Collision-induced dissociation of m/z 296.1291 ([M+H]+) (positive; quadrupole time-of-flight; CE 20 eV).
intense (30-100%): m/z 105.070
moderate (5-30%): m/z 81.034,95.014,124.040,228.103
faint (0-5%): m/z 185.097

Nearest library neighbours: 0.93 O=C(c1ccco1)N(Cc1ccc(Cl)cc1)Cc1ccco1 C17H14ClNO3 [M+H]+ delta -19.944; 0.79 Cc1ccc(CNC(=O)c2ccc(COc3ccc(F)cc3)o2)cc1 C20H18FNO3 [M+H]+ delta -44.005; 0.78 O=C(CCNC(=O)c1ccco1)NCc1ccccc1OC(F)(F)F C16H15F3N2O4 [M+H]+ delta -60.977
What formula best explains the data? C18H17NO3
Give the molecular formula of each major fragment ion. 228.103 C14H14NO2+; 124.040 C6H6NO2+; 105.070 C8H9+; 95.014 C5H3O2+; 81.034 C5H5O+
Please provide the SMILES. c1coc(C(=O)N(Cc2ccc(C)cc2)Cc2ccco2)c1
Best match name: N-[(furan-2-yl)methyl]-N-[(4-methylphenyl)methyl]furan-2-carboxamide
